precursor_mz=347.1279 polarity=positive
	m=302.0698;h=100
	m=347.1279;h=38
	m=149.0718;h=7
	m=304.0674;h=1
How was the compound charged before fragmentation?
[M+H]+
Calculate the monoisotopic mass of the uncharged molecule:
346.1197
Which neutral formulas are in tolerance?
C14H28ClFO2S2 (+0.9 ppm), C17H19ClN4O2 (+2.8 ppm), C11H19F4N4O2P (+7.1 ppm), C11H26N2O6S2 (-7.5 ppm), C10H24ClN4O5P (+9.6 ppm); 88 CHNOPSFCl formulas within 10 ppm
Formula:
C17H19ClN4O2
Which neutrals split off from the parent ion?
C2H7N (dimethylamine or ethylamine) to 302.0698
Predicted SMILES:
n1c(C)ncc(C(=O)Nc2ccc(C(=O)N(C)C)c(Cl)c2)c1CC
Annotated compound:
N-[3-chloro-4-(dimethylcarbamoyl)phenyl]-4-ethyl-2-methylpyrimidine-5-carboxamide
MS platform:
Bruker timsTOF Pro 2
CE:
20 eV
CCS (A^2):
174.1
